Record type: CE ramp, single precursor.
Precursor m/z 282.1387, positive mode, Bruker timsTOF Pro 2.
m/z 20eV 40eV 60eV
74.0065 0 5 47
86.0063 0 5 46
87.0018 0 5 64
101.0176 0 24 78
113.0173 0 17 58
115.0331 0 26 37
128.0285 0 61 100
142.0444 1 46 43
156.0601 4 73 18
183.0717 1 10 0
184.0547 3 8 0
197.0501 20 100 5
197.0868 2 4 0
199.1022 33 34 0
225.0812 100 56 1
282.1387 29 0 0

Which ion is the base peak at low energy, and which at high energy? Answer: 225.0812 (C9H13N4OS+) and 128.0285 (C4H6N3S+), respectively.
1. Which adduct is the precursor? [M+H]+
2. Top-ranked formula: C12H19N5OS
3. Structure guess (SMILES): Cc1nsc(N2CCCN(C(=O)NC3CC3)CC2)n1
